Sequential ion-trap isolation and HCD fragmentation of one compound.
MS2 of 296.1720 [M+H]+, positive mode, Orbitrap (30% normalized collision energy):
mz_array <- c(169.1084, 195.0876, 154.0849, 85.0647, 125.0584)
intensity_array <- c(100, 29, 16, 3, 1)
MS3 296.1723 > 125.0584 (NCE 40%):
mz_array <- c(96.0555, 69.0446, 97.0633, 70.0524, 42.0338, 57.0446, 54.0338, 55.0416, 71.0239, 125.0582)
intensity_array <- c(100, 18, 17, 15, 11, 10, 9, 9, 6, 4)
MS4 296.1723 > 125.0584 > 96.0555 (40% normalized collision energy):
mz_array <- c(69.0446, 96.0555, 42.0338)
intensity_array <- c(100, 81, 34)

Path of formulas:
C13H22N5O3+ -(C8H15N2O2)-> C5H7N3O+ -(CHO)-> C4H6N3+
Identify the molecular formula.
C13H21N5O3
What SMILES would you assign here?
COc1ncnc(N(C)C)c1NC(=O)NC1(C)CCOC1
